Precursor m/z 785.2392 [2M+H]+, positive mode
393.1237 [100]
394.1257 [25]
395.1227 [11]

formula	C17H20N4O5S
instrument	Bruker timsTOF Pro 2
collision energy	20 eV
ccs	262.8
